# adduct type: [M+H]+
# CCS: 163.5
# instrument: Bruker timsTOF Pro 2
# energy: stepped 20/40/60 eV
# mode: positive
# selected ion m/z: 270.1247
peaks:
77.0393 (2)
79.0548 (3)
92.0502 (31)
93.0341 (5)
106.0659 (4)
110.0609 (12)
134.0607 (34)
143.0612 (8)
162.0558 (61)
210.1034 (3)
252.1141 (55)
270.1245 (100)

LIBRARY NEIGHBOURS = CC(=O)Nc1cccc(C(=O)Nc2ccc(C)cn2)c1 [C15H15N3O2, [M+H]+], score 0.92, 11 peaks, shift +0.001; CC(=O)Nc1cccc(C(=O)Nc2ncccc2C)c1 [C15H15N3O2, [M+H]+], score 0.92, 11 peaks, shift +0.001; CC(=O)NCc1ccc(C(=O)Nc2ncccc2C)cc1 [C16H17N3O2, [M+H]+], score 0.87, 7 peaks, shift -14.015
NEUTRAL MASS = 269.1164
CANDIDATE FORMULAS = C13H20NO3P (-2.4 ppm), C15H15N3O2 (+3.7 ppm), C10H13F2N7 (-9.8 ppm); 19 CHNOPSFCl formulas within 10 ppm
FORMULA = C15H15N3O2
PRECURSOR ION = C15H16N3O2+
DIAGNOSTIC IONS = 77.0393 = phenyl
RDBE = 10
SMILES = CC(=O)Nc1cccc(C(=O)Nc2cccc(C)n2)c1
